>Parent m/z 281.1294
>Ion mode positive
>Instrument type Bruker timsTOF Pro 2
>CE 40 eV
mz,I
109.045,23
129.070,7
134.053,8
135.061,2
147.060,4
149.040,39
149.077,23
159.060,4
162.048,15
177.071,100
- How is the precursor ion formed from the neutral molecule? [M+H]+
- Exact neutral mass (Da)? 280.1223
- Which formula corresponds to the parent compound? C14H17FN2O3
- Which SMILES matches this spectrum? Cc1c(C(C)NC(=O)NCCO)oc2ccc(F)cc12
